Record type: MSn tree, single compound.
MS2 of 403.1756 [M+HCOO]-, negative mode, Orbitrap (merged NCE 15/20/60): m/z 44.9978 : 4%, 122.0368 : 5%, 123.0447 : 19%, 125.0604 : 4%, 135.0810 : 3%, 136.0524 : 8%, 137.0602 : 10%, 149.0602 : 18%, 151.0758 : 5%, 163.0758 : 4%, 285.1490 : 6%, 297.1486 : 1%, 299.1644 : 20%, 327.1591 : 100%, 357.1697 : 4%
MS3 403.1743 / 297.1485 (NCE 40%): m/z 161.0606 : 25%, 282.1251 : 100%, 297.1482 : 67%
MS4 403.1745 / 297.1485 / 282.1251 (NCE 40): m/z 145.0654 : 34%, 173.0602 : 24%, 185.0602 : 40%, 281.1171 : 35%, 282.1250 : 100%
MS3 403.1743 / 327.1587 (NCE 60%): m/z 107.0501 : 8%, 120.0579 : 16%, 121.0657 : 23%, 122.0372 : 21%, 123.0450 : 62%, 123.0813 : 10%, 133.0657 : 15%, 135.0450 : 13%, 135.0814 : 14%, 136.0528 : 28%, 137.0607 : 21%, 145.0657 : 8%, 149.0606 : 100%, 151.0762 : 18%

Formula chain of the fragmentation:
C22H27O7-, minus C3H6O4 gives C19H21O3-, minus CH3 gives C18H18O3-
C22H27O7-, minus C2H4O3 gives C20H23O4-
formula: C21H26O5
class: Lipids and lipid-like molecules > Steroids and steroid derivatives > Hydroxysteroids
smiles: CC12C=CC(=O)C=C1CCC1C2C(=O)CC2(C)C1CCC2(O)C(=O)CO
name: prednisone
